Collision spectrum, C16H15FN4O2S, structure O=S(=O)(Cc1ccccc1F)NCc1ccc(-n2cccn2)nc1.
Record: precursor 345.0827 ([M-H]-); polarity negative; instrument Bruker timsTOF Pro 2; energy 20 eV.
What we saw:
> 116.0501; 124
> 144.0565; 57 C8H6N3-
> 167.0045; 130
> 173.0075; 56 C7H6FO2S-
> 249.1137; 67
> 261.1142; 74
> 277.1089; 1000
> 345.0818; 366 C16H14FN4O2S-
